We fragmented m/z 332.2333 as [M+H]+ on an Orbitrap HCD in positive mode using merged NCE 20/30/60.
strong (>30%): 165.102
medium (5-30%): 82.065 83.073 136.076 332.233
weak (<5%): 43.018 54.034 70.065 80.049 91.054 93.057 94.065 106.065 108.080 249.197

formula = C19H29N3O2
smiles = Cc1cc(C2CCCN2CC(=O)N2CCCC3CCCCC32)no1
